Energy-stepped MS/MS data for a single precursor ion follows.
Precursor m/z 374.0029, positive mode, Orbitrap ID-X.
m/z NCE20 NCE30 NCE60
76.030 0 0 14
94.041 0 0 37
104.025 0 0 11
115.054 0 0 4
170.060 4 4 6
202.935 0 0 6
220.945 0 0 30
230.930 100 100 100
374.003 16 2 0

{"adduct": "[M+H]+", "formula": "C17H12INO", "name": "(4-iodophenyl)(4-phenyl-1H-pyrrol-3-yl)methanone", "smiles": "O=C(c1ccc(I)cc1)c1c[nH]cc1-c1ccccc1"}
